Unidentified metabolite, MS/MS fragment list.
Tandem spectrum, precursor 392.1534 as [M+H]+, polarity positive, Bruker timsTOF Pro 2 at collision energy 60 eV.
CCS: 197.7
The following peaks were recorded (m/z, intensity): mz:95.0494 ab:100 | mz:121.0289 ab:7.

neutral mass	391.1453
precursor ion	C20H26NO5S+
fragments	121.0289 C7H5O2+, 95.0494 C6H7O+
formula	C20H25NO5S
rdbe	9
smiles	CCCOc1ccc(C(=O)N(Cc2ccc(C)o2)C2CCS(=O)(=O)C2)cc1
